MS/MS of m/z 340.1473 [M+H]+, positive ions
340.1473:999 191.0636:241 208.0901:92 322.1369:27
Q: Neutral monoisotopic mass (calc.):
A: 339.1405
Q: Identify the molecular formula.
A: C19H21N3OS
Q: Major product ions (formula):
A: 208.0901 C10H14N3S+, 191.0636 C10H11N2S+
Q: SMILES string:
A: Cn1cc(-c2cccs2)nc1CCNC(=O)CCc1ccccc1
Q: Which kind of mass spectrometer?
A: Orbitrap ID-X
Q: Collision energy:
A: NCE 20
